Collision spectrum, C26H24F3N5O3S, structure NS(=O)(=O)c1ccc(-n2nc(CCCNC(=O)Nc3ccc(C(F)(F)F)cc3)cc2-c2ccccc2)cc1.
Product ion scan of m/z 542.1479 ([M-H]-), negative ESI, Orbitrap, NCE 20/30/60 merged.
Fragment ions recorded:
s [>30%]: 194.0486 | m [5-30%]: 79.9570 [O3S-], 160.0376 [C7H5F3N-], 381.1011, 502.1334 [C26H21FN5O3S-] | w [<5%]: 106.9805, 542.1436
